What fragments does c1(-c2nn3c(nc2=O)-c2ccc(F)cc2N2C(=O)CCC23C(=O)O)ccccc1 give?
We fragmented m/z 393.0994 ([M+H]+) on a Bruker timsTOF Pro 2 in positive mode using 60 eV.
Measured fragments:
strong (>30%): 77.039 [C6H5+] 119.061 147.038 148.056 [C9H7FN+] 160.043 173.051 175.067
medium (5-30%): 104.050 115.055 161.063 162.048 [C8H5FN3+] 162.072 [C10H9FN+] 163.068 174.060 190.078 216.057 263.097 291.096
CCS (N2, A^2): 186.3
